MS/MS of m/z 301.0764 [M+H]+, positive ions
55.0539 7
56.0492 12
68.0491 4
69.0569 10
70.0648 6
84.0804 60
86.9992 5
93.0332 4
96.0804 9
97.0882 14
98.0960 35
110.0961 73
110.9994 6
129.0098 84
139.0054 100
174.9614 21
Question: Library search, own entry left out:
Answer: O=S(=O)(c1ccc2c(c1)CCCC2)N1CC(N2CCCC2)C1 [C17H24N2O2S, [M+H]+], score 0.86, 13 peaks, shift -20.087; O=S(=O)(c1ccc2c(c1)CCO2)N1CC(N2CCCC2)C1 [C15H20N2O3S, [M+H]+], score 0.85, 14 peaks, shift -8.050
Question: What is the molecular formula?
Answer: C13H17ClN2O2S
Question: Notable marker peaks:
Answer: 70.0648 = pyrrolinium (proline/pyrrolidine immonium)
Question: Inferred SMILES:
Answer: O=S(=O)(c1cccc(Cl)c1)N1CC(N2CCCC2)C1
Question: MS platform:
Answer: Orbitrap ID-X
Question: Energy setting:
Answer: NCE 60
